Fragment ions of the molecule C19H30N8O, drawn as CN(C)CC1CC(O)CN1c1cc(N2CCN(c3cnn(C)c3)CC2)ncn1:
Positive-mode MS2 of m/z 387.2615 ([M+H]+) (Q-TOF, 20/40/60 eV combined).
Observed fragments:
strong (>30%): 342.205 387.262
medium (5-30%): 205.109 219.125
weak (<5%): 165.079 178.098 191.106 192.110 201.114 221.140 324.193
